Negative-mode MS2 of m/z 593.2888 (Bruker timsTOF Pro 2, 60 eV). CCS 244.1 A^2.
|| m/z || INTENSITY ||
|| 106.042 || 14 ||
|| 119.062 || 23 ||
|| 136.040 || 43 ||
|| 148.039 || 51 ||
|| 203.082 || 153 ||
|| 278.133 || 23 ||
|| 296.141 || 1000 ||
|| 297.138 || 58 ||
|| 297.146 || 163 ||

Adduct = [2M-H]-
Formula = C17H19N3O2
Fragments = 296.141 C17H18N3O2-; 203.082 C11H11N2O2-; 148.039 C8H6NO2-
Groups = amide, phenol, tertiary amine, benzene ring, pyridine, piperazine
Smiles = c1(O)cccc(C(=O)N2CCN(Cc3ccncc3)CC2)c1
Name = 3-{4-[(pyridin-4-yl)methyl]piperazine-1-carbonyl}phenol
